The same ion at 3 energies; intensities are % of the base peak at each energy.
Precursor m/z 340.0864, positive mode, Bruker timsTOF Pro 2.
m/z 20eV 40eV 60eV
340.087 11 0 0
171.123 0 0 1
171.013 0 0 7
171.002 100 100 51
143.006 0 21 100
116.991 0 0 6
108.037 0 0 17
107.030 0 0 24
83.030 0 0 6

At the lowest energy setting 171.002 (C8H5ClFO+) is the base peak; at the highest, 143.006 (C7H5ClF+) is.
1. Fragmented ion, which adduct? [M+H]+
2. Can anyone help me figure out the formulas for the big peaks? 171.002 C8H5ClFO+; 143.006 C7H5ClF+; 108.037 C7H5F+; 107.030 C7H4F+
3. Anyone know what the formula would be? C15H15ClFN3O3
4. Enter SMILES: Cc1cc(C(=O)N2CCCC3(C2)NC(=O)NC3=O)c(Cl)cc1F
5. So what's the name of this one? 7-(2-chloro-4-fluoro-5-methylbenzoyl)-1,3,7-triazaspiro[4.5]decane-2,4-dione
